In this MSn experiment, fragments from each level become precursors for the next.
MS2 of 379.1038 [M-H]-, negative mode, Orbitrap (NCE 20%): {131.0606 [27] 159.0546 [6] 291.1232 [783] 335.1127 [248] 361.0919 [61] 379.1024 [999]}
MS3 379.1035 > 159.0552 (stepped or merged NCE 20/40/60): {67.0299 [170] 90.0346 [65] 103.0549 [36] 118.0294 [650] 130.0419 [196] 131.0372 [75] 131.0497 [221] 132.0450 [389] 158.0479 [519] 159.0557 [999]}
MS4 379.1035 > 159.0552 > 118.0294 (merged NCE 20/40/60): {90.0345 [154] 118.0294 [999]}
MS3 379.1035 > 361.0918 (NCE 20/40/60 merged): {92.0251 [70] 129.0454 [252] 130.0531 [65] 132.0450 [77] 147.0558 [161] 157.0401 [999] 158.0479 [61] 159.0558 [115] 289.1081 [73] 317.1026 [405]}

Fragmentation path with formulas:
C19H15N4O5- -(H2O)-> C19H13N4O4-
FORMULA	C19H16N4O5
SMILES	O=C(O)Cc1ccc(Nc2nccc(Nc3ccc(O)c(C(=O)O)c3)n2)cc1
